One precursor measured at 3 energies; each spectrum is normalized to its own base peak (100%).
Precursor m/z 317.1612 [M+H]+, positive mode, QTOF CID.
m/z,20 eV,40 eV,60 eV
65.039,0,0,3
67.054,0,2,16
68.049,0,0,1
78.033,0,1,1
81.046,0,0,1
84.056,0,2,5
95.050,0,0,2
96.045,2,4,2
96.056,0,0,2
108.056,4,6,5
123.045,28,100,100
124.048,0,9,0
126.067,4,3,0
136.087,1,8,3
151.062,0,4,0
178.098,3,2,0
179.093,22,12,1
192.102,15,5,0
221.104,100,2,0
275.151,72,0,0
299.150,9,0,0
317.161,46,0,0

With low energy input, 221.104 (C10H13N4O2+) is the prominent product ion; with high energy input, 123.045 (C7H7O2+) is.
1. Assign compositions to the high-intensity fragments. 275.151 C14H19N4O2+, 221.104 C10H13N4O2+, 192.102 C11H14NO2+, 179.093 C8H11N4O+, 123.045 C7H7O2+, 67.054 C5H7+
2. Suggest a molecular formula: C16H20N4O3
3. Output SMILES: CC(=O)Nc1ccn(C2CCN(C(=O)c3cc(C)c(C)o3)C2)n1
4. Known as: N-{1-[1-(4,5-dimethylfuran-2-carbonyl)pyrrolidin-3-yl]-1H-pyrazol-3-yl}acetamide
